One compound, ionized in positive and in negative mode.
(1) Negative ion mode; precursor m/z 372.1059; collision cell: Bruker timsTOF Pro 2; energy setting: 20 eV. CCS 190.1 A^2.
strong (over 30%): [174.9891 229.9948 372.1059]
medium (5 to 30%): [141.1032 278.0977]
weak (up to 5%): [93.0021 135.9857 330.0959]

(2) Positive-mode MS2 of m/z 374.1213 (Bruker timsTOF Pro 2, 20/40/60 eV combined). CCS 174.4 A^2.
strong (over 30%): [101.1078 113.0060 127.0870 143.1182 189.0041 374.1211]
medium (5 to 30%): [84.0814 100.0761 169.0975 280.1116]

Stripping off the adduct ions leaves 373.1132 from 372.1059 as [M-H]-; 373.1140 from 374.1213 as [M+H]+.
FORMULA	C15H23N3O4S2
FRAGMENTS	from the [M+H]+ precursor, 189.0041 C7H9O2S2+; 143.1182 C7H15N2O+; 127.0870 C6H11N2O+; 101.1078 C5H13N2+; 100.0761 C5H10NO+
SMILES	CCS(=O)(=O)c1ccc(CNC(=O)N2CCCN(C(C)=O)CC2)s1
